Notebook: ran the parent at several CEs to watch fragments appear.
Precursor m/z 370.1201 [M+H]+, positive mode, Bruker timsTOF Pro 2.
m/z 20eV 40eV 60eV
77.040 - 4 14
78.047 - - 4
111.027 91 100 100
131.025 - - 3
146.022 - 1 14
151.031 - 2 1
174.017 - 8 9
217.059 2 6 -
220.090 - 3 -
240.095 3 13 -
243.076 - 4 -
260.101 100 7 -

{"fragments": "260.101 C11H13F3N3O+; 240.095 C11H12F2N3O+; 146.022 C6H3F3N+", "formula": "C17H18F3N3OS", "smiles": "CC(c1ccsc1)N1CCN(C(=O)c2ccncc2C(F)(F)F)CC1", "name": "1-[1-(thiophen-3-yl)ethyl]-4-[3-(trifluoromethyl)pyridine-4-carbonyl]piperazine"}
